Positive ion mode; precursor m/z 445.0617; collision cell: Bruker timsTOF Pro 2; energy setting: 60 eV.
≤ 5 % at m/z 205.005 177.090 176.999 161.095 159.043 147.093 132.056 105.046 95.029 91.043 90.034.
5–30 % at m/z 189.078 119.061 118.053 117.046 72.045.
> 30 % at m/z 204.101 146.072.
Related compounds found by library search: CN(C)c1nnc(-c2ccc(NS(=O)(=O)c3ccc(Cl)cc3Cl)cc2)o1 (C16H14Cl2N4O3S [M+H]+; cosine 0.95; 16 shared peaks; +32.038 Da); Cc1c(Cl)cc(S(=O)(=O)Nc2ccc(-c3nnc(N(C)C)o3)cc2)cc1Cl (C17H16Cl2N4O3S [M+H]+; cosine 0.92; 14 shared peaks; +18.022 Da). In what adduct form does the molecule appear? [M+H]+. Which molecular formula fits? C17H15F3N4O3S2. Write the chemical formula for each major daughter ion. 146.072 C8H8N3+, 119.061 C7H7N2+, 118.053 C7H6N2+. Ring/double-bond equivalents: 11. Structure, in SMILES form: CN(C)c1nnc(-c2ccc(NS(=O)(=O)c3ccc(SC(F)(F)F)cc3)cc2)o1. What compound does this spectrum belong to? N-{4-[5-(dimethylamino)-1,3,4-oxadiazol-2-yl]phenyl}-4-[(trifluoromethyl)sulfanyl]benzene-1-sulfonamide.
